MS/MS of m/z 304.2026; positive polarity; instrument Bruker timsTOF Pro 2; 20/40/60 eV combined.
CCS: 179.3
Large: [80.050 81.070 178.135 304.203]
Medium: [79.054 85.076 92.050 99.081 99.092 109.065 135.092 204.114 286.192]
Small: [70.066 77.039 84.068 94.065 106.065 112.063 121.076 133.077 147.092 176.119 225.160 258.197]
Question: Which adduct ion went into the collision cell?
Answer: [M+H]+
Question: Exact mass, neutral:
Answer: 303.1947
Question: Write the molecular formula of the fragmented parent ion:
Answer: C17H26N3O2+
Question: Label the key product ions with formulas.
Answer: 286.192 C17H24N3O+; 178.135 C10H16N3+; 99.081 C6H11O+; 81.070 C6H9+; 80.050 C5H6N+
Question: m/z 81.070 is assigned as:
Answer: C6H9+
Question: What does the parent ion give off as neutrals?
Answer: H2O (water) to 286.192
Question: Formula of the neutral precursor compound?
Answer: C17H25N3O2
Question: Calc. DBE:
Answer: 7
Question: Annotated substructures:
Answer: amide, alcohol, tertiary amine, pyridine, piperazine
Question: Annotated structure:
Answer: O=C(N1CCN(Cc2ccncc2)CC1)C1(O)CCCCC1
